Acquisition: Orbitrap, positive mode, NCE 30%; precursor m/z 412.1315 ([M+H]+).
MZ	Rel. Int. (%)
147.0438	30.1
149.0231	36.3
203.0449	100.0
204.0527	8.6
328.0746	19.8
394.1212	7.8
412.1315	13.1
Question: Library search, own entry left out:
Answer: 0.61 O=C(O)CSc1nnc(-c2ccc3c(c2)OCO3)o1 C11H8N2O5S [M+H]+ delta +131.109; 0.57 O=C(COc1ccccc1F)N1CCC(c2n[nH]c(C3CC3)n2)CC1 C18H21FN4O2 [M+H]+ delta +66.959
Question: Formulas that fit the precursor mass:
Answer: C15H22N7O3PS (-0.1 ppm), C21H21N3O4S (-2.6 ppm), C16H24F2NO7P (-3.9 ppm); 96 CHNOPSFCl formulas within 5 ppm
Question: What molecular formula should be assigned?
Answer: C21H21N3O4S
Question: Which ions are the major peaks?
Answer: 328.0746 C16H14N3O3S+, 204.0527 C10H8N2O3+, 203.0449 C10H7N2O3+
Question: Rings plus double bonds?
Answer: 13
Question: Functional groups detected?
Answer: amide; thioether; benzene ring
Question: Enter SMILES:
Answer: CCCCC(=O)Nc1ccc(SCc2nnc(-c3ccc4c(c3)OCO4)o2)cc1
Question: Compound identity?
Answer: N-[4-({[5-(2H-1,3-BENZODIOXOL-5-YL)-1,3,4-OXADIAZOL-2-YL]METHYL}SULFANYL)PHENYL]PENTANAMIDE
